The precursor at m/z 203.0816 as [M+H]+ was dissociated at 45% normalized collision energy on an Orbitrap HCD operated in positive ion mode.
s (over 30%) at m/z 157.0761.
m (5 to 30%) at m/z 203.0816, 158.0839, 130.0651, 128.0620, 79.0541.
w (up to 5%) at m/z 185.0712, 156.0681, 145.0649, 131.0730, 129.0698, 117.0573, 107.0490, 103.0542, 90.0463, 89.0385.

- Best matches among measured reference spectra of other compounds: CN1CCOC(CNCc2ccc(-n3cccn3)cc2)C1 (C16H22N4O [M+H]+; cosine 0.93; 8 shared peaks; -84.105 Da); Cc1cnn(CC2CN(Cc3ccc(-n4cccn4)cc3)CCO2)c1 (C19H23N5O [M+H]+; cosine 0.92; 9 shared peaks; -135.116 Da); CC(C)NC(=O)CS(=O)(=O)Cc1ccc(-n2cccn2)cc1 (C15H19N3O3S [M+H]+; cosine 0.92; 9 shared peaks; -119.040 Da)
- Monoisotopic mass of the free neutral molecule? 202.0742
- Which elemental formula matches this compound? C11H10N2O2
- Major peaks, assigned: 158.0839 C10H10N2+; 157.0761 C10H9N2+; 103.0542 C8H7+; 79.0541 C6H7+
- Molecular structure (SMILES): O=C(O)Cc1ccc(-n2cccn2)cc1
